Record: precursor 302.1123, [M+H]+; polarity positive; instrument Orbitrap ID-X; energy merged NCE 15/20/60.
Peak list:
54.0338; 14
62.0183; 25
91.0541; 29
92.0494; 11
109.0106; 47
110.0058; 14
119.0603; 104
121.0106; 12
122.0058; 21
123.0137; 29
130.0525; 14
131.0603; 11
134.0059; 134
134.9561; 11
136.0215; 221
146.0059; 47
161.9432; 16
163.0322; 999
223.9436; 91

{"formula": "C16H16FN3S", "diagnostic_ions": "91.0541 = benzyl/tropylium", "smiles": "c1csc(-c2[nH]ncc2CNCCc2ccc(F)cc2)c1"}
